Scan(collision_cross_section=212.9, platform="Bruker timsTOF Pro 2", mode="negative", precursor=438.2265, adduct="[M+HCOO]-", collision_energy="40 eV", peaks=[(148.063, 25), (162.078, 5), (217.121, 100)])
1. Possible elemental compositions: C21H27N7O (+1.5 ppm), C20H37ClFNOS (+3.7 ppm), C16H33FN5O3P (-5.6 ppm); 46 CHNOPSFCl formulas within 10 ppm
2. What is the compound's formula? C21H27N7O
3. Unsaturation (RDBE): 12
4. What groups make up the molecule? urea, benzene ring, piperazine, pyrazole, pyrimidine
5. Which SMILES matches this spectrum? n1cc2c(N3CCN(C(=O)NC(C)c4cc(C)cc(C)c4)CC3)ncnc2n1C
